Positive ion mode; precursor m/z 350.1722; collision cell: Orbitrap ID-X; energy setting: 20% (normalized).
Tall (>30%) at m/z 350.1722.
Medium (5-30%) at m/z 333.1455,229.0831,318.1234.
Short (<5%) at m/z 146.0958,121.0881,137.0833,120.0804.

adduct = [M+H]+
neutral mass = 349.1651
formula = C18H19N7O
rdbe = 13
smiles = c1nn(-c2cc(C)ccc2C)c(C)c1Nc1nc2c(cnn2C)c(=O)[nH]1
